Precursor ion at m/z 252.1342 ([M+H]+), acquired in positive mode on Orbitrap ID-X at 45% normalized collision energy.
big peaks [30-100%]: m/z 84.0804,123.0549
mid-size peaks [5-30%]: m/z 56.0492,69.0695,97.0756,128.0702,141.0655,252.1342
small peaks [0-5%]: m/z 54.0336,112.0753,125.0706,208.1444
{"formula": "C12H17N3O3", "precursor_ion": "C12H18N3O3+", "fragments": "128.0702 C6H10NO2+; 123.0549 C6H7N2O+; 84.0804 C5H10N+", "diagnostic_ions": "84.0804 = tetrahydropyridinium (piperidine type)", "groups": "carboxylic acid, amide, piperidine, pyrazole", "smiles": "Cc1cc(C(=O)N2CCCCC2C(=O)O)n(C)n1"}
